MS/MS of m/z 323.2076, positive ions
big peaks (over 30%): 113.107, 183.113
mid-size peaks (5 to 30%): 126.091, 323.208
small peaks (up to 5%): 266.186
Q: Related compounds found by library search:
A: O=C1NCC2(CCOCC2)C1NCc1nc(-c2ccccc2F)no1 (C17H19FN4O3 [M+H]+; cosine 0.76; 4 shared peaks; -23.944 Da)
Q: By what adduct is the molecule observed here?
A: [M+H]+
Q: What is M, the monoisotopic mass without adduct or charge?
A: 322.2005
Q: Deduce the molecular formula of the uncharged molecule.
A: C16H26N4O3
Q: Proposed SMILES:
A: CC(C)CCc1noc(CNC2C(=O)NCC23CCOCC3)n1
Q: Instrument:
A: Orbitrap ID-X
Q: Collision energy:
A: NCE 20%
